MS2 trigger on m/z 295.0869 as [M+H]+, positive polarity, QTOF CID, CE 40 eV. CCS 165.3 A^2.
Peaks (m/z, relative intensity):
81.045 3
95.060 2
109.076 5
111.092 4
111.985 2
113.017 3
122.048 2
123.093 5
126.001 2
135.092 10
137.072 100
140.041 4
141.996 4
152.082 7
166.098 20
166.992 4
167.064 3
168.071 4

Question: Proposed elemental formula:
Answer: C12H14N4O3S
Question: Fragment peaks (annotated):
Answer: 166.098 C8H12N3O+, 152.082 C7H10N3O+, 137.072 C7H9N2O+, 111.092 C6H11N2+, 109.076 C6H9N2+
Question: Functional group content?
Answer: carboxylic acid; amide; pyrazole; thiazole
Question: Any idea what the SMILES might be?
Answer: CCc1cc(C(=O)NCc2nc(C(=O)O)cs2)n(C)n1
